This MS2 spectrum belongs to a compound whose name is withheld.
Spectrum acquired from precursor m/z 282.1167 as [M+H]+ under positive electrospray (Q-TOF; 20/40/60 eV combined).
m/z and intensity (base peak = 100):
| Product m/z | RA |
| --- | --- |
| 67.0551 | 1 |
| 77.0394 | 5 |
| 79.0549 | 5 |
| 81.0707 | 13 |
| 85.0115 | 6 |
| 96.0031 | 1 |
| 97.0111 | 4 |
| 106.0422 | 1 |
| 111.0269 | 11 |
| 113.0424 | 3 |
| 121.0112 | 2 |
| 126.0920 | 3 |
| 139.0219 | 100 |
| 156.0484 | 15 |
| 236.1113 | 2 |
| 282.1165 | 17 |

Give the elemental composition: C14H19NO3S. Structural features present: carboxylic acid, amide, thiophene. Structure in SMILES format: C(=O)(NC1CCC(C(=O)O)CC1)c1sccc1CC.
